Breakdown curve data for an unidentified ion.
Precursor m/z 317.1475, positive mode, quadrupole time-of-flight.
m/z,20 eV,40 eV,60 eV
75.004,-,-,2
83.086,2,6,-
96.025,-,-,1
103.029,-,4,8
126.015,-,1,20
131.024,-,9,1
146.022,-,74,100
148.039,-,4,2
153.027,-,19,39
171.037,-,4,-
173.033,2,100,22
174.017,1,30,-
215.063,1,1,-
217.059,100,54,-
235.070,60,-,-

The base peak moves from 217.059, C9H8F3N2O+, at the lowest energy to 146.022, C6H3F3N+, at the highest.
Question: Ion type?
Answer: [M+H]+
Question: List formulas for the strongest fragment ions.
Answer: 235.070 C9H10F3N2O2+; 217.059 C9H8F3N2O+; 174.017 C7H3F3NO+; 173.033 C7H4F3N2+; 146.022 C6H3F3N+; 126.015 C6H2F2N+
Question: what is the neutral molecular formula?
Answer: C15H19F3N2O2
Question: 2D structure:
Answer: O=C(NCCOC1CCCCC1)c1ncccc1C(F)(F)F
